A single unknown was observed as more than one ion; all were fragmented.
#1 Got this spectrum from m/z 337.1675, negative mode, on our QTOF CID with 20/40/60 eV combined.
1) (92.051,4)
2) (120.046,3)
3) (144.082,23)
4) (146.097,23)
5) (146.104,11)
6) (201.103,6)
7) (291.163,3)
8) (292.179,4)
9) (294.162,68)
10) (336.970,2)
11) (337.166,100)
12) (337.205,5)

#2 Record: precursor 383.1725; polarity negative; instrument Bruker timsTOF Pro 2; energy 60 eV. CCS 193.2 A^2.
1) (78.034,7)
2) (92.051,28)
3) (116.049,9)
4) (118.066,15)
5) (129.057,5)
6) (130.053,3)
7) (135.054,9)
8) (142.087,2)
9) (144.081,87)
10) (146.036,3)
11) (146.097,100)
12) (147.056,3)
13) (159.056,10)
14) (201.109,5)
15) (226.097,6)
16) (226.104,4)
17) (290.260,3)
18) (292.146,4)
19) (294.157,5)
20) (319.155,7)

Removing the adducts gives 338.1748 from 337.1675 as [M-H]-; 338.1743 from 383.1725 as [M+HCOO]-.
{"formula": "C19H22N4O2", "fragments": "from the [M+HCOO]- precursor, 159.056 C9H7N2O-, 146.097 C10H12N-, 144.081 C10H10N-, 118.066 C8H8N-, 92.051 C6H6N-", "smiles": "NC(=O)Nc1cccc(C(=O)N2CCC(Cc3cccnc3)CC2)c1"}
